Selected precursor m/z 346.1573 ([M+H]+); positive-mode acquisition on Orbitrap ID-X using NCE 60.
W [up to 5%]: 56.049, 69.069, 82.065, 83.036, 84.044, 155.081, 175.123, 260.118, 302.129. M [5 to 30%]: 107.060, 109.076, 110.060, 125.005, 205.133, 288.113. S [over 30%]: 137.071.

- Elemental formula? C18H23N3O2S
- What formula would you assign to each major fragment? 205.133 C12H17N2O+, 137.071 C7H9N2O+, 125.005 C6H5OS+, 109.076 C6H9N2+, 107.060 C6H7N2+, 69.069 C5H9+
- Canonical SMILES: Cc1csc(C(=O)NCc2nn(C3CCCC3)c3c2COCC3)c1
